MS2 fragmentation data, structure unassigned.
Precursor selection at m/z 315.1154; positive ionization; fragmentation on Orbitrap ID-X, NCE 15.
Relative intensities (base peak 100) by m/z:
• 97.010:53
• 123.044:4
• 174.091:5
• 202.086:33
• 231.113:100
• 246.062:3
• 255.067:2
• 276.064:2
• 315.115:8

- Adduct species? [M+H]+
- Molecule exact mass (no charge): 314.1089
- What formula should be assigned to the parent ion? C17H19N2O2S+
- Major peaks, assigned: 231.113 C13H15N2O2+; 202.086 C12H12NO2+; 174.091 C11H12NO+; 97.010 C5H5S+
- Calculated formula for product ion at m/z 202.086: C12H12NO2+
- The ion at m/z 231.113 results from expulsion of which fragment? C4H4S
- Formula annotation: C17H18N2O2S
- double_bond_equivalents: 10
- Which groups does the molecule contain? amide; benzene ring; thiophene
- Elucidated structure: N(Cc1cccs1)C(=O)Cc1ccc(NC(=O)C2CC2)cc1
